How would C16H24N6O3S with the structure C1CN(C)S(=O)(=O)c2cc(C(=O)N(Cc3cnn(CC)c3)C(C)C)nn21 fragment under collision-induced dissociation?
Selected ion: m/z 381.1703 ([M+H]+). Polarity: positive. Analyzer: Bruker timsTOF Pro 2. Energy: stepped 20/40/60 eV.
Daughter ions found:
81.0454,28
109.0767,100
214.0292,35
285.1022,12
381.1710,71
CCS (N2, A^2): 196.6
